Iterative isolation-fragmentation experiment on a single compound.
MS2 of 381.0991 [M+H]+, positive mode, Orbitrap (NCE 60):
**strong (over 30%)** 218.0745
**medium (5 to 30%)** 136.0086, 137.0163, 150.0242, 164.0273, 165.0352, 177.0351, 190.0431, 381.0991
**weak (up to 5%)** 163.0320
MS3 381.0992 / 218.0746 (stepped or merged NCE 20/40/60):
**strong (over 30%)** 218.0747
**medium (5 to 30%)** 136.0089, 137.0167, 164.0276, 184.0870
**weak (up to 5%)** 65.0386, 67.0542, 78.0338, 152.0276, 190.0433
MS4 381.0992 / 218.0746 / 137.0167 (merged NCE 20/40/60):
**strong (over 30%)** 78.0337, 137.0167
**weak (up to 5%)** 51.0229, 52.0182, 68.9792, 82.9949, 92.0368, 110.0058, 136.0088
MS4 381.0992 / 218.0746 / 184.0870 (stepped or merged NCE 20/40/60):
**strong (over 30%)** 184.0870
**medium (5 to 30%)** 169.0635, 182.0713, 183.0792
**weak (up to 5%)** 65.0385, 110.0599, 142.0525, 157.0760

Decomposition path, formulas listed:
C17H16F3N4OS+, minus C6H4F3NO gives C11H12N3S+, minus C5H7N gives C6H5N2S+
C17H16F3N4OS+, minus C6H4F3NO gives C11H12N3S+, minus H2S gives C11H10N3+
FORMULA: C17H15F3N4OS
SMILES: FC(F)(F)c1cccc(OCC2CCN(c3nc4cnccc4s3)C2)n1
